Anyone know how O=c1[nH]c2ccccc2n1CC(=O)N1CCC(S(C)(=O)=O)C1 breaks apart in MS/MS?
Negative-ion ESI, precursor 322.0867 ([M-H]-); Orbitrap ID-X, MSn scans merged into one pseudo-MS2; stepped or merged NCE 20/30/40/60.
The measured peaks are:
41.0144; 4 / 41.9984; 21 /
63.9619; 10 / 78.9854; 12 /
117.0459; 36 / 145.0406; 100 /
173.0351; 47 / 242.0931; 2 /
322.0862; 52
